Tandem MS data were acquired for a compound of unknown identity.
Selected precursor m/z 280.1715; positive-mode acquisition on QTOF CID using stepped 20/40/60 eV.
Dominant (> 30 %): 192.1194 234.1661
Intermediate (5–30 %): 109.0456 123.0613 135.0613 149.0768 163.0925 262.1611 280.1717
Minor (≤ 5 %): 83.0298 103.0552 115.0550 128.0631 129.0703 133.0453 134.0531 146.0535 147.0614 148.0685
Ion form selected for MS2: [M+H]+. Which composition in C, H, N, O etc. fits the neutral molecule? C16H22FNO2. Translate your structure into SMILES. CC(C)(O)C(=O)N1CCCC(c2ccc(F)cc2)CC1.
